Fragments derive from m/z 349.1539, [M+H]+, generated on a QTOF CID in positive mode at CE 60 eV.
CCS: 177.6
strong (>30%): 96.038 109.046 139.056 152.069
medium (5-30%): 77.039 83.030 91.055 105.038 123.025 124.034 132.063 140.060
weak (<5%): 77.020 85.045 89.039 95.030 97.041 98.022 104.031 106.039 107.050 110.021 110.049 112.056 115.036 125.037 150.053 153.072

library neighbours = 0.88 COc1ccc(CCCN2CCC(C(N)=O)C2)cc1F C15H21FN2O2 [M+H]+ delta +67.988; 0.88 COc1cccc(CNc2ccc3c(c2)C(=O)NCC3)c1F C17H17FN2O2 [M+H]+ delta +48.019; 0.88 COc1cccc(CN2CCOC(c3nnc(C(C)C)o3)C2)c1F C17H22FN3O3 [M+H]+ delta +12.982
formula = C16H20F4N2O2
precursor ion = C16H21F4N2O2+
diagnostic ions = 91.055 = benzyl/tropylium
rdbe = 6
smiles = COc1cccc(CNC2CCC(C(F)(F)F)N(C(C)=O)C2)c1F
